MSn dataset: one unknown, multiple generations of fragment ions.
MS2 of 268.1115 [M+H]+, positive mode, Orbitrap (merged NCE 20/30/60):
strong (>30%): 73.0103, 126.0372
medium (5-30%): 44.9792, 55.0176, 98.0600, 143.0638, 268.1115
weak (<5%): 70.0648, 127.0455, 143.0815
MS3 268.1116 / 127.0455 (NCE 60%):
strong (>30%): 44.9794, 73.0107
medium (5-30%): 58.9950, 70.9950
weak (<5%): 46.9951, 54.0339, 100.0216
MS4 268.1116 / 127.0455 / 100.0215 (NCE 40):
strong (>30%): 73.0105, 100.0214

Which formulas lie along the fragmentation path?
C12H18N3O2S+, minus C6H9N2O2 gives C6H9NS+, minus C2H3 gives C4H6NS+
Which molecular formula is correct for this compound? C12H17N3O2S. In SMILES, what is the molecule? C1(C(=O)NC(C)c2ncc(C)s2)CCCC(=O)N1.
